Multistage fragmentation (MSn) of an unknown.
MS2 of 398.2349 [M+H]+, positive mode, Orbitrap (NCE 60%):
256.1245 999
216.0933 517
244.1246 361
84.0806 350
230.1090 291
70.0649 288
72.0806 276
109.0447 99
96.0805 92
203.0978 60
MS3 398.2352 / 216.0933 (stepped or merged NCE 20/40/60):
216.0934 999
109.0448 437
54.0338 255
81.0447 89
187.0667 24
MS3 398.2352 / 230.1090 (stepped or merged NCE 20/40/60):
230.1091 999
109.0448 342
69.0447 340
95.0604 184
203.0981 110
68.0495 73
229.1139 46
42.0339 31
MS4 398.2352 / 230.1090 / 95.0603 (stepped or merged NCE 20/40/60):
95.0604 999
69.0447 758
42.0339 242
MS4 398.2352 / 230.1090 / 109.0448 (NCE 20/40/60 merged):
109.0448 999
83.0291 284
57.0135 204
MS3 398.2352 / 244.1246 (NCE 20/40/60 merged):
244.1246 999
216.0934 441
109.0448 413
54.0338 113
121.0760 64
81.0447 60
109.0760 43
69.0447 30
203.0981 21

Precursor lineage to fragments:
C22H29FN5O+, minus C10H18N2O gives C12H11FN3+
C22H29FN5O+, minus C9H16N2O gives C13H13FN3+, minus C8H6FN gives C5H7N2+
C22H29FN5O+, minus C9H16N2O gives C13H13FN3+, minus C6H7N3 gives C7H6F+
C22H29FN5O+, minus C8H14N2O gives C14H15FN3+
1. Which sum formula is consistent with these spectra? C22H28FN5O
2. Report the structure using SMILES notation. O=C(CN1CCCN(c2ccnc(Cc3ccc(F)cc3)n2)CC1)N1CCCC1
